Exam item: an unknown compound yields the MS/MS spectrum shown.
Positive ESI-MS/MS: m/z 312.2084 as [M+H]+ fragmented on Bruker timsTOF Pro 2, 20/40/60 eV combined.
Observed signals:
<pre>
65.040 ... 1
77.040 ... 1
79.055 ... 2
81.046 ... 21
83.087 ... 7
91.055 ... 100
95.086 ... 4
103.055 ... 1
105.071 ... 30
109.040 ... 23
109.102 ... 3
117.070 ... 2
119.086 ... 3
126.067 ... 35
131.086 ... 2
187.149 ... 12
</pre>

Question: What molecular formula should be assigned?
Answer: C19H25N3O
Question: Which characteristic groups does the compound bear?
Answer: amide; benzene ring; pyrazole
Question: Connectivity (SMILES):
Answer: O=C(Cc1ccn[nH]1)NC(CC1CCCCC1)c1ccccc1
Question: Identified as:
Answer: N-(2-cyclohexyl-1-phenylethyl)-2-(1H-pyrazol-5-yl)acetamide
